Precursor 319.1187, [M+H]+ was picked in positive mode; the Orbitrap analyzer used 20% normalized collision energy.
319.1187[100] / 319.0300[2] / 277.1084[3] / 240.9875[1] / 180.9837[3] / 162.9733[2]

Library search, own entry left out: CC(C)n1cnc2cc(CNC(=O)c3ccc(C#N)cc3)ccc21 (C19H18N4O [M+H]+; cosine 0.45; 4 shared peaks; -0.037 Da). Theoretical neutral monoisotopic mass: 318.1117. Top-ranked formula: C18H14N4O2. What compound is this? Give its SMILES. c1cccc(-c2nc3nc(-c4cccc(OC)c4)cc(=O)n3[nH]2)c1.
